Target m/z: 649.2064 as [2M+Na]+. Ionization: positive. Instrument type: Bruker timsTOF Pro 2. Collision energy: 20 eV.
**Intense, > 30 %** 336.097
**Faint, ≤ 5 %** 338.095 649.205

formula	C15H20ClNO4
fragments	336.097 C15H20ClNNaO4+
